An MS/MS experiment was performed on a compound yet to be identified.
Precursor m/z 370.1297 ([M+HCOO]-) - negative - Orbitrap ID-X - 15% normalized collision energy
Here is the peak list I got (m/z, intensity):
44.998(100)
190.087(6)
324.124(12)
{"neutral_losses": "CH2O2 (formic acid from the adduct) to 324.124", "formula": "C19H19NO4", "rdbe": "11", "smiles": "Cc1cccc(CC(=O)NCC(O)c2ccc(-c3ccco3)o2)c1"}
